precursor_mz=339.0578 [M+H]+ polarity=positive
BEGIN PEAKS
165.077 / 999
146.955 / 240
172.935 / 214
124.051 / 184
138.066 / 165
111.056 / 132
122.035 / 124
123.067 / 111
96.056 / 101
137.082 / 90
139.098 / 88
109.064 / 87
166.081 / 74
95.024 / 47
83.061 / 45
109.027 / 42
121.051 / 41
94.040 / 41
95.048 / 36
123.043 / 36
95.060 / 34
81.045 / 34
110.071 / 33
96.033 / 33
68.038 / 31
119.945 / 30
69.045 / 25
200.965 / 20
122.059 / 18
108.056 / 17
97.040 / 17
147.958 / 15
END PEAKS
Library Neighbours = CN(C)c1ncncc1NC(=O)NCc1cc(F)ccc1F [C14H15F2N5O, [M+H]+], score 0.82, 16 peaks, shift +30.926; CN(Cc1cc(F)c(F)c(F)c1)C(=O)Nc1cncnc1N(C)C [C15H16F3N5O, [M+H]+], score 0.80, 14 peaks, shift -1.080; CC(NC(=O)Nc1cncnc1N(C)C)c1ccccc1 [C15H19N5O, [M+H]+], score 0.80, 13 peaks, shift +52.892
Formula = C12H15BrN6O
Fragments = 172.935 C4H2BrN2O+; 165.077 C7H9N4O+; 146.955 C3H4BrN2+; 138.066 C6H8N3O+; 124.051 C5H6N3O+
Smiles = CCn1ncc(Br)c1C(=O)Nc1cncnc1N(C)C
Instrument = Bruker timsTOF Pro 2
Collision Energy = 60 eV
Ccs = 170.0
